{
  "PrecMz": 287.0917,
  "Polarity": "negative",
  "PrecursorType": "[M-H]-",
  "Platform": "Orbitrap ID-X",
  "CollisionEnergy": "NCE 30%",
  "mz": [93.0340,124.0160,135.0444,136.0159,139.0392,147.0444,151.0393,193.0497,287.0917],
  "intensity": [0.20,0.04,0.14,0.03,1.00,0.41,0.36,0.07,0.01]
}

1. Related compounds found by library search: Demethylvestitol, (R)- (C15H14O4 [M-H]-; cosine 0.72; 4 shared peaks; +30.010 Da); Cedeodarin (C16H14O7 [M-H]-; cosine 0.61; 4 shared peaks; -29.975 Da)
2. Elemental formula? C16H16O5
3. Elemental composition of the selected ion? C16H15O5-
4. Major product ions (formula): 151.0393 C8H7O3-; 147.0444 C9H7O2-; 139.0392 C7H7O3-
5. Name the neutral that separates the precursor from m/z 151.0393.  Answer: C8H8O2
6. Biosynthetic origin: Shikimates and Phenylpropanoids / Flavonoids / Chalcones
7. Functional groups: ketone; phenol; methoxy; benzene ring
8. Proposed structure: COc1cc(O)cc(O)c1CCC(=O)c1ccc(O)cc1
9. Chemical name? Loureirin D
10. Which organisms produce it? Dracaena cochinchinensis
